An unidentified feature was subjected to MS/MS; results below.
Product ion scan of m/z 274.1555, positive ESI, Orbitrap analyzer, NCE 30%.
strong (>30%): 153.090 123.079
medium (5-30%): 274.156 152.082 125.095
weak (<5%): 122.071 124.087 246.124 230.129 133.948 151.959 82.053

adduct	[M+H]+
formula	C15H19N3O2
smiles	CCc1ccccc1OCc1nnc2n1CCOCC2
